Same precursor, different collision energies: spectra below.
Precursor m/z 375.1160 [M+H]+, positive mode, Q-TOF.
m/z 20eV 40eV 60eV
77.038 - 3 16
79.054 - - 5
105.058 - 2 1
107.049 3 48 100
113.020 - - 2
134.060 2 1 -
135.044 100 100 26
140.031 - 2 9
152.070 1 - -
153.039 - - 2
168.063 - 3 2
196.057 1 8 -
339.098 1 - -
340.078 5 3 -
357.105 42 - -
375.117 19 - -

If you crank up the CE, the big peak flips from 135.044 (C8H7O2+) to 107.049 (C7H7O+).
Exercise: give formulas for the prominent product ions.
357.105 C19H15F2N2O3+; 135.044 C8H7O2+; 107.049 C7H7O+; 77.038 C6H5+
Q: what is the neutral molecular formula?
C19H16F2N2O4
Any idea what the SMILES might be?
O=C(O)c1ccc(CNC(=O)C2CCN(c3ccc(F)c(F)c3)C2=O)cc1
Identify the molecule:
4-({[1-(3,4-difluorophenyl)-2-oxopyrrolidin-3-yl]formamido}methyl)benzoic acid
